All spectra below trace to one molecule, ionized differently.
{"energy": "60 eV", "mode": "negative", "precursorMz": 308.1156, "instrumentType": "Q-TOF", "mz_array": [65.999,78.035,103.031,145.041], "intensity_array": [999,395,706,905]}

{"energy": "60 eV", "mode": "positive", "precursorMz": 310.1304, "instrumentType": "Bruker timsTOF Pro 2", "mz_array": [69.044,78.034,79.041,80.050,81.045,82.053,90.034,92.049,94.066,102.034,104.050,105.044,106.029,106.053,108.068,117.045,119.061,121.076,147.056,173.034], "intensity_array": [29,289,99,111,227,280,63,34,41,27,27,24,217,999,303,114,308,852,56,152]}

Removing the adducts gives 309.1229 from 308.1156 as [M-H]-, 309.1231 from 310.1304 as [M+H]+.
1. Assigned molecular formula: C16H15N5O2
2. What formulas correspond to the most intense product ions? from the [M+H]+ precursor, 121.076 C7H9N2+; 119.061 C7H7N2+; 108.068 C6H8N2+; 106.053 C6H6N2+; 78.034 C5H4N+
3. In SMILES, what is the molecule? O=C(c1cc(-c2cccnc2)on1)N1CCCC1c1ncc[nH]1
